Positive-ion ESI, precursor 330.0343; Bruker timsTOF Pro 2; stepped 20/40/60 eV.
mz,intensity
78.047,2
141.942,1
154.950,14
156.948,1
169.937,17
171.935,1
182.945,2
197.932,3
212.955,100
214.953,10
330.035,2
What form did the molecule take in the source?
[M+H]+
neutral_monoisotopic_mass:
329.0263
What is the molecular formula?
C13H16BrNO4
MS2 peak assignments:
212.955 C8H6BrO2+; 197.932 C7H3BrO2+; 169.937 C6H3BrO+; 154.950 C6H4Br+
List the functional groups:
carboxylic acid, amide, methoxy, benzene ring, aryl bromide
Assigned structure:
CCN(CCC(=O)O)C(=O)c1ccc(Br)cc1OC
